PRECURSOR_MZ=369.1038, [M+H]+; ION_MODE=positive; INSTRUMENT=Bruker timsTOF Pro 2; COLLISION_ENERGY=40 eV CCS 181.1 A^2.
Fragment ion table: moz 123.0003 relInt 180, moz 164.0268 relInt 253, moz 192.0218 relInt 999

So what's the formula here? C17H21ClN2O3S. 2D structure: CCCN(C(=O)c1c(Cl)c2ccccc2n1C)C1CCS(=O)(=O)C1.
